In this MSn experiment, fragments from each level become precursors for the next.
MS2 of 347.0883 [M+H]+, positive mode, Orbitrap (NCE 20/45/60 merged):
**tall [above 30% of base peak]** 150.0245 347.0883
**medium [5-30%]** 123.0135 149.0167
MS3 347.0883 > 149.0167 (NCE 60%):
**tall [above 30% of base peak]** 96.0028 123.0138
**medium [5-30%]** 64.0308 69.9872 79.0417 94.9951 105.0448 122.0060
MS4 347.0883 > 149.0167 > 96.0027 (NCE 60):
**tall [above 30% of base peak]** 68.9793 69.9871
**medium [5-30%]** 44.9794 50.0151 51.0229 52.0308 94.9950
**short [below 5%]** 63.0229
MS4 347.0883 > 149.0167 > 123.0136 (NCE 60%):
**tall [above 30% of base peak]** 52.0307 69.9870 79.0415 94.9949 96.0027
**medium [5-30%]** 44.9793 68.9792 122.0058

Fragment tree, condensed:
C17H19N2O2S2+ -(C10H14O2S)-> C7H5N2S+ -(CN)-> C6H5NS+
Which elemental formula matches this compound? C17H18N2O2S2. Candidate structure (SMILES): Cc1cc(C)c(C)c(S(=O)(=O)Nc2ccc3ncsc3c2)c1C.
